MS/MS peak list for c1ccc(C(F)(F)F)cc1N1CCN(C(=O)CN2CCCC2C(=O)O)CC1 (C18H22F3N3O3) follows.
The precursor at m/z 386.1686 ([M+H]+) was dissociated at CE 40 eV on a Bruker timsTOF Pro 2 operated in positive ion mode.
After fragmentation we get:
Dominant (> 30 %): 100.076 128.071. Intermediate (5–30 %): 70.065 82.065 84.081 110.061 340.164. Minor (≤ 5 %): 231.111.
